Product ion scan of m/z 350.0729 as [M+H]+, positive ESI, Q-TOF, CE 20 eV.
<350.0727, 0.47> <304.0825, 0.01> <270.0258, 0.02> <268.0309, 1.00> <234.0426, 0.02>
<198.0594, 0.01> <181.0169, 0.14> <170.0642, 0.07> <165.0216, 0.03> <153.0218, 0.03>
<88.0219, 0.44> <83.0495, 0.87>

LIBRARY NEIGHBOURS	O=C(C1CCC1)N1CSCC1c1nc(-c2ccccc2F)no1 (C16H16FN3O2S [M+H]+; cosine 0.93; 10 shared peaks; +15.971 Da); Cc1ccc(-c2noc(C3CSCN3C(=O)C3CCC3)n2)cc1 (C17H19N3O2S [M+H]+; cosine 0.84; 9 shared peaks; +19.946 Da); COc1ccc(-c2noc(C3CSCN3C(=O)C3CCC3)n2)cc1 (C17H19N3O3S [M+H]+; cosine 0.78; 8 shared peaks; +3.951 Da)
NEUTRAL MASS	349.0652
FORMULA	C16H16ClN3O2S
FRAGMENTS	268.0309 C11H11ClN3OS+, 181.0169 C8H6ClN2O+, 170.0642 C8H12NOS+, 153.0218 C7H6ClN2+, 88.0219 C3H6NS+, 83.0495 C5H7O+
SMILES	C1CC(C(=O)N2CSCC2c2nc(-c3cccc(Cl)c3)no2)C1
